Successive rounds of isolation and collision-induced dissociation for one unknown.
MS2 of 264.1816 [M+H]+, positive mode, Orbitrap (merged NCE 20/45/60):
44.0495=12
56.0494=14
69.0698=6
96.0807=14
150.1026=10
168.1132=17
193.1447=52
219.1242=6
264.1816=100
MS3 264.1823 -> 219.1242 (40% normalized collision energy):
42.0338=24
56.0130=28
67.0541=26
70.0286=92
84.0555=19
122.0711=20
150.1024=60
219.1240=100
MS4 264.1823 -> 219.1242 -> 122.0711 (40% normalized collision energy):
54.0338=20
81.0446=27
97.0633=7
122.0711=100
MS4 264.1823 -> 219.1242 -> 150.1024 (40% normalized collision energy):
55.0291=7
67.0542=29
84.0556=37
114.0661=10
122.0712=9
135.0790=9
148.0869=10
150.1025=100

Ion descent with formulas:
C13H22N5O+ -(C2H7N)-> C11H15N4O+ -(C5H7NO)-> C6H8N3+
C13H22N5O+ -(C2H7N)-> C11H15N4O+ -(C3H3NO)-> C8H12N3+
Formula: C13H21N5O
Smiles: CCNC(=O)N1CCn2c(nnc2C2CCCC2)C1
